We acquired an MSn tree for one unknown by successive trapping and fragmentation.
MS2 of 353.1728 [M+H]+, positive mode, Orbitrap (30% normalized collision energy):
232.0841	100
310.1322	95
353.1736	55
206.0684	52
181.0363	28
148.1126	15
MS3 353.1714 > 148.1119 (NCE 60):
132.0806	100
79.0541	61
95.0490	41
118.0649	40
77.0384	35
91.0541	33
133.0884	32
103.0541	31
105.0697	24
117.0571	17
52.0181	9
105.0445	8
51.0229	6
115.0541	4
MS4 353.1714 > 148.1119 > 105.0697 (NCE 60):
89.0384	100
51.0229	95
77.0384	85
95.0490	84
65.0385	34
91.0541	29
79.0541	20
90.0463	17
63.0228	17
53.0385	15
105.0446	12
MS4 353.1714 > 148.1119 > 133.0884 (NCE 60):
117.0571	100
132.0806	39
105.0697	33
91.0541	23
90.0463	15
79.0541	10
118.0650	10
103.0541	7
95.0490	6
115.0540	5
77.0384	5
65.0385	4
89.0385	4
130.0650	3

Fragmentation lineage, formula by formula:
C18H21N6O2+ -(C8H7N5O2)-> C10H14N+ -(C2H5N)-> C8H9+
C18H21N6O2+ -(C8H7N5O2)-> C10H14N+ -(CH3)-> C9H11N+
{"formula": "C18H20N6O2", "smiles": "Cc1cccc(N2CCN(C(=O)c3[nH]nc4c(=O)[nH]cnc34)CC2)c1C"}
